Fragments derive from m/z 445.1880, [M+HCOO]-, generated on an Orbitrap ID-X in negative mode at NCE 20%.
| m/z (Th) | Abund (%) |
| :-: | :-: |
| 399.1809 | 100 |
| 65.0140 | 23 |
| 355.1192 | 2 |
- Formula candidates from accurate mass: C24H24N4O2 (-0.3 ppm), C11H29ClN10O2S (+3.4 ppm), C22H29N2O3P (-4.5 ppm); 51 CHNOPSFCl formulas within 5 ppm
- Assigned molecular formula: C24H24N4O2
- Formula, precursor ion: C25H25N4O4-
- Annotation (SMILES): Cc1[nH]nc2c1C(c1cc(CO)cc(-c3ccccc3)c1)(C(C)C)C(C#N)=C(N)O2
- Can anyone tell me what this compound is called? SHIN1
